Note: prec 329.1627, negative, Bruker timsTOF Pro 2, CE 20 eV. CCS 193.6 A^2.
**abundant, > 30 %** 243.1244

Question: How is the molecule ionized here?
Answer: [M-H]-
Question: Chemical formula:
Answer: C17H22N4O3
Question: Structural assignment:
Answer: COC(=O)CCN(C(=O)c1cccc(-c2n[nH]c(C)n2)c1)C(C)C
